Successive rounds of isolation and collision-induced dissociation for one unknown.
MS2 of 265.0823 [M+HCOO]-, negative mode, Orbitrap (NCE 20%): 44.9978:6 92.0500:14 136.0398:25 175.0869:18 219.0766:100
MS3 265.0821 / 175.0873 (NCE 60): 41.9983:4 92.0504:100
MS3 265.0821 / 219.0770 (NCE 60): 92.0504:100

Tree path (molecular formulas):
C12H13N2O5-, minus C2H2O4 gives C10H11N2O-
C12H13N2O5-, minus CH2O2 gives C11H11N2O3-
formula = C11H12N2O3
smiles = C(=O)(O)c1ccc(NC(=O)NC2CC2)cc1
name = 4-[(cyclopropylcarbamoyl)amino]benzoic acid
